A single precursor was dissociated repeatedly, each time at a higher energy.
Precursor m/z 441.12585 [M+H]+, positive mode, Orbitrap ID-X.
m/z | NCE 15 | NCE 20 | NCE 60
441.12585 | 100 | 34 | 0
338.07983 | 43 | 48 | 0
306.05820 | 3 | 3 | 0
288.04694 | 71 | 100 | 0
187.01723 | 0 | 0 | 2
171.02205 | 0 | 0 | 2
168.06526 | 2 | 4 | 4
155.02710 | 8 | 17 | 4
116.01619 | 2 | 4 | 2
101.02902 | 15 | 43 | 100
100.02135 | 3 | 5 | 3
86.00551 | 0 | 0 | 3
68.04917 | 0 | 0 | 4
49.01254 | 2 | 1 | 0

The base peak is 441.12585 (C18H25N4O5S2+) when the collision energy is low and 101.02902 (C4H7NS+) when it is high.
Q: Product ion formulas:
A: 338.07983 C14H16N3O5S+, 288.04694 C10H14N3O3S2+, 101.02902 C4H7NS+
Q: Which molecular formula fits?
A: C18H24N4O5S2
Q: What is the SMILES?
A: CCn1cc(C(=O)Nc2cc(OC)cc(OC)c2)c(S(=O)(=O)N2CCSCC2)n1
Q: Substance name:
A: N-(3,5-DIMETHOXYPHENYL)-1-ETHYL-3-(THIOMORPHOLINE-4-SULFONYL)-1H-PYRAZOLE-4-CARBOXAMIDE
